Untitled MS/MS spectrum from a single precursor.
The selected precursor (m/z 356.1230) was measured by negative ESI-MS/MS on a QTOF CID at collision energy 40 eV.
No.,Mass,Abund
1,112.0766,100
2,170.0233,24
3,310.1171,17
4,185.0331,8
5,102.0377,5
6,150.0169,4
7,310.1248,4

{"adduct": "[M+HCOO]-", "neutral_mass": "311.1245", "precursor_ion": "C16H17F3N3O3-", "fragments": "310.1171 C15H15F3N3O-, 170.0233 C8H3F3N-, 112.0766 C6H10NO-", "neutral_losses": "CH2O2 (formic acid from the adduct) to 310.1171", "formula": "C15H16F3N3O", "rdbe": "8", "groups": "amide, aniline nitrogen, nitrile, benzene ring, piperidine, trifluoromethyl", "smiles": "CC(=O)NC1CCN(c2ccc(C#N)c(C(F)(F)F)c2)CC1"}
